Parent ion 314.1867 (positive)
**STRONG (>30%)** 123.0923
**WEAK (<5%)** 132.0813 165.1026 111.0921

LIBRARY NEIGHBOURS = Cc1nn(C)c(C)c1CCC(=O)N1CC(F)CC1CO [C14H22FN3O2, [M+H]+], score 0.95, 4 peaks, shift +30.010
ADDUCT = [M+H]+
NEUTRAL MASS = 313.1790
CANDIDATE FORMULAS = C18H23N3O2 (+1.3 ppm), C12H29Cl2N5 (-1.8 ppm), C17H28ClNO2 (-4.6 ppm), C12H25F2N3O4 (-6.0 ppm), C16H22F3N3 (+9.1 ppm); 26 CHNOPSFCl formulas within 10 ppm
FORMULA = C18H23N3O2
FRAGMENTS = 132.0813 C9H10N+, 123.0923 C7H11N2+
GROUPS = amide; alcohol; benzene ring; pyrazole
SMILES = Cc1nn(C)c(C)c1CCC(=O)N1CC(CO)c2ccccc21
INSTRUMENT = Bruker timsTOF Pro 2
COLLISION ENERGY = 40 eV
CCS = 173.9
